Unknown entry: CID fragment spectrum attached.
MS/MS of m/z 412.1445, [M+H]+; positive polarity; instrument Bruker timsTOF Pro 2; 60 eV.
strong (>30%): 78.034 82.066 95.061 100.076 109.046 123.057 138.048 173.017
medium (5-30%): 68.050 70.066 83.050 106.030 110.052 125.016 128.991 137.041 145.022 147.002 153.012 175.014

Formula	C19H23ClFN3O4
Smiles	o1nc(C(C)C)nc1C1(NC(=O)C(C)Oc2ccc(F)cc2Cl)CCOCC1
